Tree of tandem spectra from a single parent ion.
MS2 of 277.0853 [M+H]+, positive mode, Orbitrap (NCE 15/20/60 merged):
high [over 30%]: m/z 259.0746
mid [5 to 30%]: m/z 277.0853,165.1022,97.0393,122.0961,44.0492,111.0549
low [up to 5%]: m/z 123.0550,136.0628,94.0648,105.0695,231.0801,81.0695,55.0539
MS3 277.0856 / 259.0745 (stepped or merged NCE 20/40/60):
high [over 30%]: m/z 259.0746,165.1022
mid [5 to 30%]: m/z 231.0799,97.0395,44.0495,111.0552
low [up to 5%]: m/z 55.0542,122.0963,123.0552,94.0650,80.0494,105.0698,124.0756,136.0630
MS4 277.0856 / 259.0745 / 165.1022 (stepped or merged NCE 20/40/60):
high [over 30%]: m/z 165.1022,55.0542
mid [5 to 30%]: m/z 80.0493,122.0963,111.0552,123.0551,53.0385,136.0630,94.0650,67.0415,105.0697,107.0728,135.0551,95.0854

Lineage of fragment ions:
C10H17N2O5S+, minus H2O gives C10H15N2O4S+, minus CH2O3S gives C9H13N2O+
formula: C10H16N2O5S
class: Biotin and derivatives
smiles: O=C(O)CCCCC1C2NC(=O)NC2CS1(=O)=O
name: Biotin sulfone
